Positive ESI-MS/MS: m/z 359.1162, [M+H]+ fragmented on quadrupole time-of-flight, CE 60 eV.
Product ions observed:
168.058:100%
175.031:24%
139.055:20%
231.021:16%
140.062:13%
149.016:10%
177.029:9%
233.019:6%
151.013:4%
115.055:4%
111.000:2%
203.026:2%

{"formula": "C19H19ClN2O3", "rdbe": "11", "groups": "amide, benzene ring, pyrrolidine, aryl chloride", "smiles": "NC(=O)CC1CCN(C(=O)c2ccc(Oc3cccc(Cl)c3)cc2)C1"}
